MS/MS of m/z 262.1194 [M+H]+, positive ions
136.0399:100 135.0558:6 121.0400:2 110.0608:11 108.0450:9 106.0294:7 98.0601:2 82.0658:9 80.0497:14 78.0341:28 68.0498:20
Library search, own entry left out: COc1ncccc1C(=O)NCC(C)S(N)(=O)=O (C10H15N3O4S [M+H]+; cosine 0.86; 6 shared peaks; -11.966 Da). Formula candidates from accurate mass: C8H18F3N3OS (-0.6 ppm), C13H15N3O3 (+3.0 ppm), C7H17F2N3O5 (-5.8 ppm); 16 CHNOPSFCl formulas within 10 ppm. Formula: C13H15N3O3. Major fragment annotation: 136.0399 C7H6NO2+, 110.0608 C6H8NO+, 80.0497 C5H6N+, 78.0341 C5H4N+, 68.0498 C4H6N+. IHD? 8. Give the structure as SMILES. COc1ncccc1C(=O)NCc1c(C)noc1C. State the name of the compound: N-[(3,5-dimethyl-1,2-oxazol-4-yl)methyl]-2-methoxypyridine-3-carboxamide. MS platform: Bruker timsTOF Pro 2. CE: 40 eV. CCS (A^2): 160.7.
